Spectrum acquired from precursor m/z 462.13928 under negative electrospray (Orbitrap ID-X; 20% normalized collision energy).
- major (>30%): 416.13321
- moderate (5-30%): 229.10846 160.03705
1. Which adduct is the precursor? [M+HCOO]-
2. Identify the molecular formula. C20H18F3N5O2
3. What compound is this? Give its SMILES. O=C(Nc1ccc(C(F)(F)F)cc1)N1CCN(c2ccc(-c3ccco3)nn2)CC1
